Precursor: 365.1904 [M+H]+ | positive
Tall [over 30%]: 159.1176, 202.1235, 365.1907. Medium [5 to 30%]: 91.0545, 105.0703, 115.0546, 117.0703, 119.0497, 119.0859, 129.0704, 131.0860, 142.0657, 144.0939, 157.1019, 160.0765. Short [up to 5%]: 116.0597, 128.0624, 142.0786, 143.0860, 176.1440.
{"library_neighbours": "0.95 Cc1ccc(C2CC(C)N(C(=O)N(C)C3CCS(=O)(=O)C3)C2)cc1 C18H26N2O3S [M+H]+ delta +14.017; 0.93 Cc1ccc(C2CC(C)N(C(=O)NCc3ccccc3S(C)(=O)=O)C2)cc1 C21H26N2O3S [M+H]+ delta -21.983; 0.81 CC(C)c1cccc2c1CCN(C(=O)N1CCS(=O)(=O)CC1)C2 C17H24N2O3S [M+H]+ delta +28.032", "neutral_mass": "364.1821", "formula": "C19H28N2O3S", "fragments": "202.1235 C13H16NO+; 159.1176 C12H15+; 144.0939 C11H12+; 131.0860 C10H11+; 105.0703 C8H9+", "diagnostic_ions": "91.0545 = benzyl/tropylium", "smiles": "O=S1(=O)CCCCC1CNC(=O)N1CC(c2ccc(C)cc2)CC1C", "instrument": "Bruker timsTOF Pro 2", "collision_energy": "20/40/60 eV combined", "ccs": "191.3"}
